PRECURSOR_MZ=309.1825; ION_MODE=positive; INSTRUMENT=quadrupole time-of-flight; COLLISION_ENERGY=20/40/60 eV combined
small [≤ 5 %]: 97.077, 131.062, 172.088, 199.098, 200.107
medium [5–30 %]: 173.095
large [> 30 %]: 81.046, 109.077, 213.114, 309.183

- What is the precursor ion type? [M+H]+
- Formula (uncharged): C17H20N6
- Suggested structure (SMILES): CCn1cc(CNc2cccc(-c3nc(C4CC4)n[nH]3)c2)cn1
